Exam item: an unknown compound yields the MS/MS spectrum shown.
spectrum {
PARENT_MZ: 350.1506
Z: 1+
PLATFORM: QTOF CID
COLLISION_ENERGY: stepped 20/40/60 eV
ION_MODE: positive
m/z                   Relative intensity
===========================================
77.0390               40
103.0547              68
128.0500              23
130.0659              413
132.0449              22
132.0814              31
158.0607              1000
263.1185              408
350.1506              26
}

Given [M+H]+, one obtains M = 350.1506 - 1.0073 = 349.1433 Da.
Mass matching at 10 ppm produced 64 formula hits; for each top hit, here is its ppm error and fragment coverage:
C13H19N9OS 0.0 ppm, 80%
C17H20FN3O4 -1.3 ppm, 80%
C20H19N3O3 +2.0 ppm, 100%
C18H24NO4P -2.8 ppm, 80%
C14H20N7O2P +4.9 ppm, 100%
Parsimony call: C20H19N3O3 (+2.0 ppm, RDBE 13) beats C14H20N7O2P, which covers the fragments equally but needs more heteroatom kinds.
Which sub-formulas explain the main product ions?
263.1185 C17H15N2O+, loss of C3H5NO2
158.0607 C10H8NO+, loss of C10H12N2O2
130.0659 C9H8N+, loss of C11H12N2O3
103.0547 C8H7+, loss of C12H13N3O3
77.0390 C6H5+, loss of C14H15N3O3; phenyl
Explained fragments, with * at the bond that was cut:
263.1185 *Cc1ccc(NC(=O)c2cccc3c2ccn3C)cc1
158.0607 *C(=O)c1cccc2c1ccn2C
130.0659 *c1cccc2c1ccn2C
77.0390 *c1ccc(*)cc1
The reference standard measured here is 1-methyl-N-{4-[(2-oxo-1,3-oxazolidin-3-yl)methyl]phenyl}-1H-indole-4-carboxamide, C20H19N3O3, Cn1ccc2c(C(=O)Nc3ccc(CN4CCOC4=O)cc3)cccc21.
